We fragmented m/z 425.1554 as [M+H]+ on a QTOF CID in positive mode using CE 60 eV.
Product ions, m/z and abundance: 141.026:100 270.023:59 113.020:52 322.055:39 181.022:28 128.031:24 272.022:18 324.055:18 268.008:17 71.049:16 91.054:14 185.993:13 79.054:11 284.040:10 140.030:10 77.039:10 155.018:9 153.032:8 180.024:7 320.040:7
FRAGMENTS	320.040 C15H9ClF2N3O+, 284.040 C12H9ClF2N3O+, 268.008 C11H5ClF2N3O+, 113.020 C6H3F2+, 91.054 C7H7+, 79.054 C6H7+, 77.039 C6H5+, 71.049 C4H7O+
FORMULA	C20H23ClF2N4O2
SMILES	NC1CCCOC1C1CCN(c2cnn(-c3ccc(F)cc3F)c(=O)c2Cl)CC1
